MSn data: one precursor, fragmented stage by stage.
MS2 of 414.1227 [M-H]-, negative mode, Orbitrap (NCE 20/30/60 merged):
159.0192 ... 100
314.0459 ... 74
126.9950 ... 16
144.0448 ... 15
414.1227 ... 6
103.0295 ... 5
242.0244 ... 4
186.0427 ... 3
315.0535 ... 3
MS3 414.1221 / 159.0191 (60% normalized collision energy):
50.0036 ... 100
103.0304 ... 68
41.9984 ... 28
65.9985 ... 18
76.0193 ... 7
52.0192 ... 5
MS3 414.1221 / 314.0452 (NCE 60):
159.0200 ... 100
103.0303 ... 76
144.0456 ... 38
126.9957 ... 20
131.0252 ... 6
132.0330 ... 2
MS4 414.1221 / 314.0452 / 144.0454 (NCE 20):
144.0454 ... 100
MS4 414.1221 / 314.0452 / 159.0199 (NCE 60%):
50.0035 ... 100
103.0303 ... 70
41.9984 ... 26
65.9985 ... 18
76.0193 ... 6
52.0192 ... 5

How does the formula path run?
C21H21ClN3O4-, minus C13H18ClNO2 gives C8H3N2O2-
formula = C21H22ClN3O4
smiles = C1COCCN1Cc1noc2ccc(NC(=O)C(C)Oc3ccccc3Cl)cc12
